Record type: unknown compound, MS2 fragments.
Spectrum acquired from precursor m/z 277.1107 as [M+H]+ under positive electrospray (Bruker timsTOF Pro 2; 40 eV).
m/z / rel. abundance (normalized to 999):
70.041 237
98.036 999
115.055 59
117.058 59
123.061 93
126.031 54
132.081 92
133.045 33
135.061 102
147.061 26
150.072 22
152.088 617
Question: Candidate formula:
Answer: C13H13FN4O2
Question: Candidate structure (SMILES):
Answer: O=C(Cn1cn[nH]c1=O)N1CCc2cccc(F)c2C1
